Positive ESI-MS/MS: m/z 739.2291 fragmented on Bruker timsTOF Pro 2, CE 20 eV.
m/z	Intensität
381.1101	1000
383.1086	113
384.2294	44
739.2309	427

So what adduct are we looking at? [2M+Na]+. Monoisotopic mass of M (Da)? 358.1197. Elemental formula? C18H19ClN4O2.
